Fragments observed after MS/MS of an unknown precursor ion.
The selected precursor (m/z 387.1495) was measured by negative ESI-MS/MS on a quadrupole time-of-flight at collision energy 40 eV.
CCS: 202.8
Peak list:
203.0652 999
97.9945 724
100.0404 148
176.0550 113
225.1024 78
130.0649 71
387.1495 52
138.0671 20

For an [M-H]- ion, the uncharged species has mass 387.1495 + 1.0073 = 388.1568 Da.
Mass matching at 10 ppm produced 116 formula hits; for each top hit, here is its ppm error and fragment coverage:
C19H24N4O3S -0.3 ppm, 100%
C13H23F3N4O6 -0.5 ppm, 97%
C10H26FN8O3PS -0.6 ppm, 97%
C13H25N8O2PS +2.3 ppm, 100%
C16H25FN4O4S -3.3 ppm, 100%
Equal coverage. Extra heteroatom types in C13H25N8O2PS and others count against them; C19H24N4O3S stands (-0.3 ppm, RDBE 10).
Which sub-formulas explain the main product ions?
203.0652 C11H11N2S-, loss of C8H12N2O3
176.0550 C10H10NS-, loss of C9H13N3O3
100.0404 C4H6NO2-, loss of C15H17N3OS
97.9945 C3H2N2S-, loss of C16H21N2O3
So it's CNC(=O)C1CN(CC(=O)Nc2ncc(Cc3cccc(C)c3)s2)CCO1, which fits C19H24N4O3S.
Some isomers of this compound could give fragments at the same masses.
